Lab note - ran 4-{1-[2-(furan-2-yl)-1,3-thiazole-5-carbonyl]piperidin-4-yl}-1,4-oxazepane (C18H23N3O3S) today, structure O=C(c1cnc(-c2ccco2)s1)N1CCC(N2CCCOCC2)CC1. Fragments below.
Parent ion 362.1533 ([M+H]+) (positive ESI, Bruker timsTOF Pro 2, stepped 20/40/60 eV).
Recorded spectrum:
- Major, over 30%: 177.997 [C8H4NO2S+] 362.154 [C18H24N3O3S+] 150.002 [C7H4NOS+]
- Moderate, 5 to 30%: 261.070 [C13H13N2O2S+]
- Minor, up to 5%: 122.006 [C6H4NS+]
Ion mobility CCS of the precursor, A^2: 184.4
